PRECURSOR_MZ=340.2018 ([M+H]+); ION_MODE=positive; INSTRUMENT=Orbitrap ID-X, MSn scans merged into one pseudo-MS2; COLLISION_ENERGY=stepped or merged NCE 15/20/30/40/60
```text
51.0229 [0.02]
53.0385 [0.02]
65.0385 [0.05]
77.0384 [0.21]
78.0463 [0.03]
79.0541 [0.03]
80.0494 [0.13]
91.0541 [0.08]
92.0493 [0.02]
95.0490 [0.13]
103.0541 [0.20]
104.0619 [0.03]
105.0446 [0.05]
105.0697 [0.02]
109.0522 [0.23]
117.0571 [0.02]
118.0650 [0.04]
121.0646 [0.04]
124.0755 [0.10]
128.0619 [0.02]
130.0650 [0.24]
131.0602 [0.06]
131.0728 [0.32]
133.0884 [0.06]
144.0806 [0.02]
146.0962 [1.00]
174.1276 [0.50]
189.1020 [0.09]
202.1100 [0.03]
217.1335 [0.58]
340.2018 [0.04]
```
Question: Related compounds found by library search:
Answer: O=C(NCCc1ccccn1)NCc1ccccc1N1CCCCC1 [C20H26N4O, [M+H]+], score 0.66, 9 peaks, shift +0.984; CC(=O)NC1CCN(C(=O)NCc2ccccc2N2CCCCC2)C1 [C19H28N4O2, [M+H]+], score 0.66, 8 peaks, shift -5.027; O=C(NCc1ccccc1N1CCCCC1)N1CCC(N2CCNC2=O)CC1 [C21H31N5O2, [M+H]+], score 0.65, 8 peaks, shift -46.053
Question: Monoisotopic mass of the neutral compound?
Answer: 339.1947
Question: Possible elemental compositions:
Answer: C20H25N3O2 (-0.5 ppm), C11H27FN7O2P (-0.8 ppm), C12H29N5O4S (+1.5 ppm), C13H25N9S (-2.5 ppm), C14H31Cl2N5 (-3.3 ppm); 13 CHNOPSFCl formulas within 5 ppm
Question: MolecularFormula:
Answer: C20H25N3O2
Question: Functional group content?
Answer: methoxy; aniline nitrogen; urea; benzene ring
Question: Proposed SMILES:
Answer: COc1ccccc1NC(=O)NCCc1ccc2c(c1)CCCN2C
